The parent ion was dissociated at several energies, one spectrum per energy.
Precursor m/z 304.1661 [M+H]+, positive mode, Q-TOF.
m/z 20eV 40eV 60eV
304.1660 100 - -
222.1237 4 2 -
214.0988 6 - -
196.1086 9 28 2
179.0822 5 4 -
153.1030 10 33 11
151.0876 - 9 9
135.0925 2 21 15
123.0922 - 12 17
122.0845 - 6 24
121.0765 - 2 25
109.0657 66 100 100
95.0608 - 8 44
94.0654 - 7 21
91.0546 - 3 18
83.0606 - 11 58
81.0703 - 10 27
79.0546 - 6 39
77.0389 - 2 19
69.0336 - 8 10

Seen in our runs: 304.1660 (C16H22N3O3+) tops the low-energy scan, 109.0657 (C7H9O+) tops the high-energy scan.
{"fragments": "196.1086 C9H14N3O2+, 153.1030 C8H13N2O+, 135.0925 C8H11N2+, 123.0922 C7H11N2+, 122.0845 C7H10N2+, 121.0765 C7H9N2+, 109.0657 C7H9O+, 95.0608 C5H7N2+", "formula": "C16H21N3O3", "smiles": "C1COC(c2ccnn2C)C1C(=O)NC(C)c1ccc(C)o1"}
